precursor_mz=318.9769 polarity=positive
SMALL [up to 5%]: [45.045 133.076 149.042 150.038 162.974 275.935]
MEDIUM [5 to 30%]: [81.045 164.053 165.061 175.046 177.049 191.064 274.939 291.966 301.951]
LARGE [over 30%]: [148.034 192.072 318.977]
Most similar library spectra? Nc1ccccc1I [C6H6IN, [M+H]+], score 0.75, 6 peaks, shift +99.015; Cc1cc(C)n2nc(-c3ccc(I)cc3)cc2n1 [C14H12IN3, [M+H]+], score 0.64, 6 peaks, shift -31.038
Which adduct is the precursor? [M+H]+
MolecularFormula: C10H11IN2S
Write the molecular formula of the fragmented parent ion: C10H12IN2S+
Which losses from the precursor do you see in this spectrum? I (an iodine radical) to 192.072; HI (hydrogen iodide) to 191.064
Sum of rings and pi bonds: 6
Structure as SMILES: Cc1sc(C)c(C2C=CNC=N2)c1I
Instrument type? Orbitrap ID-X
Which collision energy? NCE 20%
